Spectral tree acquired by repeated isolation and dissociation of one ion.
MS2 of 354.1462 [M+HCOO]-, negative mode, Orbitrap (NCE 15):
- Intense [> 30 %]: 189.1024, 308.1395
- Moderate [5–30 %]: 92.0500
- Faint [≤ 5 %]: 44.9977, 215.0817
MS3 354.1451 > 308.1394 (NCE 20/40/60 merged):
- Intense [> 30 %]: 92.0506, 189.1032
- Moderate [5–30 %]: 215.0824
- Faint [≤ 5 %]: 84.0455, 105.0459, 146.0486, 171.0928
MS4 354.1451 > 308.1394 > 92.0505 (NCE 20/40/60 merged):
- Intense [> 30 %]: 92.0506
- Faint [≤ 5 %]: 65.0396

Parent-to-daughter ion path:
C19H20N3O4- -(CH2O2)-> C18H18N3O2- -(C12H12N2O2)-> C6H6N-
Q: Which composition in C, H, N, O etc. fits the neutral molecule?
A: C18H19N3O2
Q: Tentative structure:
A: Cc1ccc(NC(=O)Nc2ccccc2)cc1N1CCCC1=O
